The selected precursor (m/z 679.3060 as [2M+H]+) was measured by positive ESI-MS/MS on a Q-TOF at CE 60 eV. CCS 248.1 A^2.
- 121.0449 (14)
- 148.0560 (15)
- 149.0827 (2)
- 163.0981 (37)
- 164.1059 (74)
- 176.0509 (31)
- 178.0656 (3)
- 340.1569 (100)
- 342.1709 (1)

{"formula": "C18H18FN5O", "groups": "tertiary amine, benzene ring, aryl fluoride", "smiles": "Fc1ccc(-c2nc(CN3CCn4c(nnc4C4CC4)C3)co2)cc1"}
